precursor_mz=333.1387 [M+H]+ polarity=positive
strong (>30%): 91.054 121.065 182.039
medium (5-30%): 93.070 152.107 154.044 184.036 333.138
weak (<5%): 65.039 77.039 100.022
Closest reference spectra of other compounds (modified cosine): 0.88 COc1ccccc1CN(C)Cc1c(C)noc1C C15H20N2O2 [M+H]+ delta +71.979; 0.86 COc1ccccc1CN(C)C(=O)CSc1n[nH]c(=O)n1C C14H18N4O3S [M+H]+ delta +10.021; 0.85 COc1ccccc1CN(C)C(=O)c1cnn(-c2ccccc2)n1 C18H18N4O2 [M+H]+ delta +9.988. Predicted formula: C16H20N4O2S. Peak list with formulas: 182.039 C7H8N3OS+; 154.044 C6H8N3S+; 121.065 C8H9O+; 93.070 C7H9+; 91.054 C7H7+. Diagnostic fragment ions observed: 91.054 = benzyl/tropylium, 77.039 = phenyl. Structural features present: amide, methoxy, thioether, benzene ring. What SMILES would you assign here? COc1ccccc1CN(C)C(=O)CSc1nncn1C1CC1. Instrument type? Bruker timsTOF Pro 2. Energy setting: stepped 20/40/60 eV. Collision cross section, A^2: 176.6.
